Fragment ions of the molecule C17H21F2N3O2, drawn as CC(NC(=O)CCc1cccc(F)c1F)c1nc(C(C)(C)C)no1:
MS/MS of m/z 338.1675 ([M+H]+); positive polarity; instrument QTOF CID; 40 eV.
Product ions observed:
<mz>141.052 121.045 101.039 127.087 127.036 91.054 153.102</mz>
<intensity>100 8 8 7 6 3 3</intensity>
Collision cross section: 171.3
